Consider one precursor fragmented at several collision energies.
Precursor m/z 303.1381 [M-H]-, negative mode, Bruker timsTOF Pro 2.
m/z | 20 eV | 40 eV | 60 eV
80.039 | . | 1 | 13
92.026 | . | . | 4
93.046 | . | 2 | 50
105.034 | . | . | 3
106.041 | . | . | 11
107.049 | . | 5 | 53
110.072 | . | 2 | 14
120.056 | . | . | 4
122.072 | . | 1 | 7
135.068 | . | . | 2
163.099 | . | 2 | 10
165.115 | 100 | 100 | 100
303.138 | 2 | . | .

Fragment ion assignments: 165.115 C8H13N4-; 110.072 C5H8N3-; 106.041 C5H4N3-; 80.039 C4H4N2-. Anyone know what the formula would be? C14H17FN6O. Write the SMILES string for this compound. O=C(Nc1ccncc1F)N1CCN(C)C(c2ncc[nH]2)C1.
